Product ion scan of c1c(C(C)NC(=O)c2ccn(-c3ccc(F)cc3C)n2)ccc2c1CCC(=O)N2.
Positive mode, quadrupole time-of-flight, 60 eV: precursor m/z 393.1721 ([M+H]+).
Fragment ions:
abundant [> 30 %]: m/z 174.0917 [C11H12NO+]
less abundant [5–30 %]: m/z 120.0831; 131.0740; 132.0815; 146.0608; 146.0964 [C10H12N+]; 203.0623 [C11H8FN2O+]
low abundance [≤ 5 %]: m/z 117.0706; 118.0662; 128.0512; 128.0623; 156.0823; 160.0437 [C9H5FN2+]
Ion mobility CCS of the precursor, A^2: 294.3
